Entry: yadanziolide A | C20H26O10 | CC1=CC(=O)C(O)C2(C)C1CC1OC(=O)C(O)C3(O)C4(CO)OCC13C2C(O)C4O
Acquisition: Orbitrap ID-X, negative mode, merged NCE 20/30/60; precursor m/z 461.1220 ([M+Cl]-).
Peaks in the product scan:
137.060:251 287.128:161 377.124:229[C19H21O8-] 389.123:161[C20H21O8-] 407.134:999[C20H23O9-] 461.121:284
